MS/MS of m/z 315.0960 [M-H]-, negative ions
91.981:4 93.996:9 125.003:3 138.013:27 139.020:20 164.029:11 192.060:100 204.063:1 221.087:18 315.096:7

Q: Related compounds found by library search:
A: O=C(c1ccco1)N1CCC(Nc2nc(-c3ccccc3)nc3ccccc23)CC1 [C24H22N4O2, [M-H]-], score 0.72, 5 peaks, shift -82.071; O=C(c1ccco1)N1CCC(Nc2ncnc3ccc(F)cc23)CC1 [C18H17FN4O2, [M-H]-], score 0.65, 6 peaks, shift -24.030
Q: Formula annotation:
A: C12H20N4O2S2
Q: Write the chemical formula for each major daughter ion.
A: 221.087 C10H13N4S-; 192.060 C9H10N3S-; 164.029 C7H6N3S-; 138.013 C5H4N3S-; 93.996 CH4NO2S-
Q: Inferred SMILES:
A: C1C(CNS(C)(=O)=O)CCCN1c1ncc(SC)cn1
Q: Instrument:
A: Bruker timsTOF Pro 2
Q: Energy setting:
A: 40 eV
Q: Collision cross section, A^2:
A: 181.2
